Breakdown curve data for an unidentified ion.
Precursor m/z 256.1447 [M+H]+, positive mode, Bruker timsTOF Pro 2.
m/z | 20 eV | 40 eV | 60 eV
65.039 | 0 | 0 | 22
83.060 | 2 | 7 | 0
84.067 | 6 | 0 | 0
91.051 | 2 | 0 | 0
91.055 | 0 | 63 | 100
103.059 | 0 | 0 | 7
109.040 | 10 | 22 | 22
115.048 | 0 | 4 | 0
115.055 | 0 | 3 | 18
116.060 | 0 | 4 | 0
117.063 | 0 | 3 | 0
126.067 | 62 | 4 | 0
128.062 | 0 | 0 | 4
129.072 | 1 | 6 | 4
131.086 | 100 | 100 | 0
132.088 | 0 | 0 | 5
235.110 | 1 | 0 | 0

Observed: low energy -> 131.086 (C10H11+) base peak; high energy -> 91.055 (C7H7+) base peak.
{"formula": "C15H17N3O", "smiles": "Cn1cc(C(=O)NC2CCCc3ccccc32)cn1"}
